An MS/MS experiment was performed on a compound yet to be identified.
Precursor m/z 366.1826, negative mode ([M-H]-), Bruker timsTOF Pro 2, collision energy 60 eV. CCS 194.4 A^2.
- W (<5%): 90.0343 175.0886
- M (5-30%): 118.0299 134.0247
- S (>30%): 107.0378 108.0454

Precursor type [M-H]-; M(neutral) = 366.1826 + 1.0073 = 367.1899 Da.
47 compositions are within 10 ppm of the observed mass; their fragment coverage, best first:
C18H26FN3O4 -2.3 ppm, 99%
C15H26N7O2P +3.6 ppm, 99%
C21H25N3O3 +0.8 ppm, 98%
Result: C21H25N3O3 (+0.8 ppm, RDBE 11). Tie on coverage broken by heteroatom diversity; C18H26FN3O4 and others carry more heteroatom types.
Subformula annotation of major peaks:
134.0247 C7H4NO2-, loss of C14H20N2O
118.0299 C7H4NO-, loss of C14H20N2O2
108.0454 C6H6NO-, loss of C15H18N2O2
107.0378 C6H5NO-, loss of C15H19N2O2
ID: CC(Nc1cccc(N2CCCC2=O)c1)C(=O)Nc1ccccc1OCC  FORMULA: C21H25N3O3
